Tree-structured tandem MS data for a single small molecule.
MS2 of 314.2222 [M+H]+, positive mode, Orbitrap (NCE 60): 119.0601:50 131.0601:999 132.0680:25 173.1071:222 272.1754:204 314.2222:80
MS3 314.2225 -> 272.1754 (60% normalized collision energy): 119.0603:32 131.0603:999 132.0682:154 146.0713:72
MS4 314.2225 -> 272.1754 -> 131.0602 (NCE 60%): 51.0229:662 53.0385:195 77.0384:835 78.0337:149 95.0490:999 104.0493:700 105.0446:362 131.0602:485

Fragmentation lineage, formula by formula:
C19H28N3O+ -(C3H6)-> C16H22N3O+ -(C8H15NO)-> C8H7N2+
- Chemical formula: C19H27N3O
- Give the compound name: 3-CYCLOPENTYL-N-[(1-PROPYL-1H-1,3-BENZODIAZOL-5-YL)METHYL]PROPANAMIDE
- Give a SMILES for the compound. CCCn1cnc2cc(CNC(=O)CCC3CCCC3)ccc21
